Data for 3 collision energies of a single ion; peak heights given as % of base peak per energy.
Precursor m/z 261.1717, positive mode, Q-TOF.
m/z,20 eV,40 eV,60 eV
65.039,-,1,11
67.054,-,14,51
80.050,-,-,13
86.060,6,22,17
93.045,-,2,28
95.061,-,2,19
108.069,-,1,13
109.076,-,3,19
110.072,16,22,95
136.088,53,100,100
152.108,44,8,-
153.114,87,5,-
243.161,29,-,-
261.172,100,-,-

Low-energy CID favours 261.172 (C14H21N4O+), whereas high-energy CID favours 136.088 (C7H10N3+).
Adduct	[M+H]+
Fragments	243.161 C14H19N4+, 153.114 C7H13N4+, 152.108 C9H14NO+, 136.088 C7H10N3+, 110.072 C5H8N3+, 109.076 C6H9N2+, 108.069 C6H8N2+, 95.061 C5H7N2+
Formula	C14H20N4O
Smiles	C(CNc1ccc(C)nn1)NC(=O)CC1C=CCC1
